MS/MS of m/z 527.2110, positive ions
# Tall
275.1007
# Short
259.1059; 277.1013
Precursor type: [2M+Na]+. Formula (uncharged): C12H16N2O4. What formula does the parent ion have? C24H32N4NaO8+. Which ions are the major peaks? 275.1007 C12H16N2NaO4+. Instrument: Bruker timsTOF Pro 2. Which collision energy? 40 eV. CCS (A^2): 220.7.
